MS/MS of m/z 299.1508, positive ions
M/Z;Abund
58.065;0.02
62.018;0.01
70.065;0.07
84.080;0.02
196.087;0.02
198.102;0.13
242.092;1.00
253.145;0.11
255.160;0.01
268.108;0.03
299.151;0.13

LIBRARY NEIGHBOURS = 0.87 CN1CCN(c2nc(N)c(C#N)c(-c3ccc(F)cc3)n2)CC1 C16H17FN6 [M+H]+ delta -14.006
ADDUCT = [M+H]+
FORMULA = C16H18N4O2
PRECURSOR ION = C16H19N4O2+
NEUTRAL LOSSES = CH5N (methylamine) to 268.108, CH2O2 (formic acid (or H2O + CO)) to 253.145
SMILES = CN1CCN(c2nc(C(=O)O)cc(-c3ccccc3)n2)CC1
INSTRUMENT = Orbitrap ID-X
COLLISION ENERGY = 30% (normalized)
